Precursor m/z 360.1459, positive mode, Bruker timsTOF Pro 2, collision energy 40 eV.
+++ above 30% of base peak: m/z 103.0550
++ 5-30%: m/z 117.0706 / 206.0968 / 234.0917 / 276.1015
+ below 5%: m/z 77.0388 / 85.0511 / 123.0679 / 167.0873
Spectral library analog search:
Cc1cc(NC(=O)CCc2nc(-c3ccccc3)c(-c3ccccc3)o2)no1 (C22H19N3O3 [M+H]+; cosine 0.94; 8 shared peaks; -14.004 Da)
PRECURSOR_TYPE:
[M+H]+
What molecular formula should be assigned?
C20H17N5O2
Precursor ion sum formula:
C20H18N5O2+
Product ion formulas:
276.1015 C18H14NO2+; 234.0917 C16H12NO+; 206.0968 C15H12N+
Structure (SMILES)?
O=C(CCc1nc(-c2ccccc2)c(-c2ccccc2)o1)Nc1nnc[nH]1
